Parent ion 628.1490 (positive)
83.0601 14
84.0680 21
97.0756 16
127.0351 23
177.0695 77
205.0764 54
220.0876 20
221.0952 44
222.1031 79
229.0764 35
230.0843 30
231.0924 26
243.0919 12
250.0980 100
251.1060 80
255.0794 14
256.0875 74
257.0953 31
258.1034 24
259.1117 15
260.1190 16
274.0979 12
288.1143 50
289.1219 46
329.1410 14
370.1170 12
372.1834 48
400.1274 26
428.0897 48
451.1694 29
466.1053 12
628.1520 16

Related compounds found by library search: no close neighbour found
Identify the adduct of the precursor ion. [M+H]+
Formula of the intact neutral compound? C29H27F2N5O5S2
Give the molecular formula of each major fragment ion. 222.1031 C14H12N3+; 177.0695 C6H13N2O2S+; 84.0680 C4H8N2+
Loss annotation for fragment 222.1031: C15H16F2N2O5S2
Degree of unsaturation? 18
Does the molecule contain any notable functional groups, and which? methoxy, tertiary amine, sulfonamide, benzene ring, pyridine, piperazine, aryl fluoride
Putative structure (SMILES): COc1ncc(-c2ccc3nccc(C#CCN4CCN(S(C)(=O)=O)CC4)c3c2)cc1NS(=O)(=O)c1ccc(F)cc1F
Which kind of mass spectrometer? Orbitrap ID-X
CE: merged NCE 20/30/45/60
